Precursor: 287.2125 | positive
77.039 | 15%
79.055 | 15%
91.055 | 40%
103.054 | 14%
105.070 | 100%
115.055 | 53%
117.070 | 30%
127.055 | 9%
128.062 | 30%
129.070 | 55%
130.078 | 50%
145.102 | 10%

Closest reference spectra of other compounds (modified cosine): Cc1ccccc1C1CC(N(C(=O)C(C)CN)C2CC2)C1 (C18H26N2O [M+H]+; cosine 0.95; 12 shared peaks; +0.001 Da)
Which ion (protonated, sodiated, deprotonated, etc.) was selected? [M+H]+
Molecular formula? C18H26N2O
What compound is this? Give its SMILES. CNCCC(=O)N(C1CC1)C1CC(c2ccccc2C)C1
Instrument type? Bruker timsTOF Pro 2
Which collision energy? 60 eV
CCS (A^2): 179.6
